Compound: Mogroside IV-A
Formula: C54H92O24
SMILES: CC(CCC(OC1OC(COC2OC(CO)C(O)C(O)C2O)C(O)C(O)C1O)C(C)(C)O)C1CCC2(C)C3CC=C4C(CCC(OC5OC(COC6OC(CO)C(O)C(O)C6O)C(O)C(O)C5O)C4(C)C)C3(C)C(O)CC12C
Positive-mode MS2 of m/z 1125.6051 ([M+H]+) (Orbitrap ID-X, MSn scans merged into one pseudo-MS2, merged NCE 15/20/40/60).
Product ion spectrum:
INTENSE [>30%] | 85.0283 [C4H5O2+] 145.0495 [C6H9O4+] 325.1138 [C12H21O10+] 441.3742 423.3637 163.0603 [C6H11O5+] 119.0855 95.0854
MODERATE [5-30%] | 127.0390 [C6H7O3+] 133.1010 109.1011 69.0334 [C4H5O+] 107.0854 145.1014 105.0697 121.1010 81.0699 97.0284 [C5H5O2+] 91.0541 61.0284 [C2H5O2+]
